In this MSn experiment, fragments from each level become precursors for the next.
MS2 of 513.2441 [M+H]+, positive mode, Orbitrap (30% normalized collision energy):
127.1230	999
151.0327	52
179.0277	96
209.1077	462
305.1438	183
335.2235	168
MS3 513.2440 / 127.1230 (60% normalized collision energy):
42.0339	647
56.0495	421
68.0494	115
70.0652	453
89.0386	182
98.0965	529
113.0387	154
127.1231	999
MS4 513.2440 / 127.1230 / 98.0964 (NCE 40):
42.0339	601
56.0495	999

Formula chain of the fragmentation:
C29H33N6OS+, minus C22H18N4OS gives C7H15N2+, minus CH3N gives C6H12N+
formula: C29H32N6OS
smiles: Cc1cc(-c2ccc3c(c2)CCC3N2CC3(CCN(C(=O)Cc4cn5cc(C)sc5n4)CC3)C2)ncn1
